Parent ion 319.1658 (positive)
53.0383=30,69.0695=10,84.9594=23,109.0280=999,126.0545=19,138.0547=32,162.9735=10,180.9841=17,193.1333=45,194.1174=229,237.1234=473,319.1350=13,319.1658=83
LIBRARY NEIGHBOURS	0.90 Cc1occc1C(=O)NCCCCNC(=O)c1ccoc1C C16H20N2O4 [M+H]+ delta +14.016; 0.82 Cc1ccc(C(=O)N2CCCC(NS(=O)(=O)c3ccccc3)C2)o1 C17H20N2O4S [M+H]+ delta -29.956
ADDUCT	[M+H]+
NEUTRAL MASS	318.1580
CANDIDATE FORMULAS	C8H24FN6O4P (+1.4 ppm), C17H22N2O4 (+1.8 ppm), C10H19F5N6 (-1.9 ppm), C16H27ClO4 (-4.0 ppm); 17 CHNOPSFCl formulas within 5 ppm
FORMULA	C17H22N2O4
SMILES	Cc1ccc(C(=O)NCC(C)(C)CNC(=O)c2ccc(C)o2)o1
INSTRUMENT	Orbitrap ID-X
COLLISION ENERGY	merged NCE 20/30/60
